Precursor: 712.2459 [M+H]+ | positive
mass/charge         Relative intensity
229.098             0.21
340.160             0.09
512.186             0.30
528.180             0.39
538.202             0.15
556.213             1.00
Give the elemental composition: C39H39Cl2N5O4. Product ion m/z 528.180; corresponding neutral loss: C10H13ClO. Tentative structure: Cc1cc(OCCCc2c3n(c4c(-c5c(C)nn(C)c5C)c(Cl)ccc24)C(C)CN(c2cn(C)c4ccc(C(=O)O)cc24)C3=O)cc(C)c1Cl. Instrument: Orbitrap ID-X. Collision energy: NCE 30.
